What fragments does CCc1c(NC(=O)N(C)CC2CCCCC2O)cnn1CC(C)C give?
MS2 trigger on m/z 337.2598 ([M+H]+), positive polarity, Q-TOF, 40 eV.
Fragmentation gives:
big peaks, above 30% of base peak: 138.0671 194.1295
mid-size peaks, 5-30%: 95.0859 126.1284 144.1393
small peaks, below 5%: 110.0354
Ion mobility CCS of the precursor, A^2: 188.4
